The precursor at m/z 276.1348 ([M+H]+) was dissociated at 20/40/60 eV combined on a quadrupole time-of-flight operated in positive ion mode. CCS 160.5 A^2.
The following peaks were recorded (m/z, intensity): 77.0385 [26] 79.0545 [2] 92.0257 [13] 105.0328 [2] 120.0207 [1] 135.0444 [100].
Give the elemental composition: C14H17N3O3. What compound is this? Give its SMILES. o1nc(C)nc1C(C)(C)NC(=O)c1ccccc1OC. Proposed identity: 2-methoxy-N-[2-(3-methyl-1,2,4-oxadiazol-5-yl)propan-2-yl]benzamide.
